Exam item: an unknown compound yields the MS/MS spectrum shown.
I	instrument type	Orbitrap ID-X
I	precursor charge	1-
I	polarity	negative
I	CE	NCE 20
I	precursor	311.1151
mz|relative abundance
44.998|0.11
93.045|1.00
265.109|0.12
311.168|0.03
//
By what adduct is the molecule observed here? [M+HCOO]-. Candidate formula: C15H14N4O. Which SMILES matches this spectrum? Cn1ccc2cc(NC(=O)Nc3cccnc3)ccc21.
